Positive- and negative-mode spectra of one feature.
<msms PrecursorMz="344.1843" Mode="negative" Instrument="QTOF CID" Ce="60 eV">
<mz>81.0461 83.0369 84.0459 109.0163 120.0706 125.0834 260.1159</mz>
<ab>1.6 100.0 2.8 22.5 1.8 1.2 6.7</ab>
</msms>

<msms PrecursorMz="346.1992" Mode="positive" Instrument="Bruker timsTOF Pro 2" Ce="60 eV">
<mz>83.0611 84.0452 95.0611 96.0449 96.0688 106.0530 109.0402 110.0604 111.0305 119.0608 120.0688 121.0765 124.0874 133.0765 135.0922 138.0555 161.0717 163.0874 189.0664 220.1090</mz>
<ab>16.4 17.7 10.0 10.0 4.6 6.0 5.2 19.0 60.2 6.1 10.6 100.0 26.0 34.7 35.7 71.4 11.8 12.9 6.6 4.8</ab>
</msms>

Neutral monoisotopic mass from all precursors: 345.1916 from 344.1843 as [M-H]-, 345.1919 from 346.1992 as [M+H]+.
FORMULA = C16H23N7O2
FRAGMENTS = from the [M+H]+ precursor, 138.0555 C7H8NO2+; 135.0922 C8H11N2+; 133.0765 C8H9N2+; 121.0765 C7H9N2+; 111.0305 C3H3N4O+
SMILES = CC(C)n1ncnc1NC(=O)C1CCC(=O)N(C)C1c1nccn1C
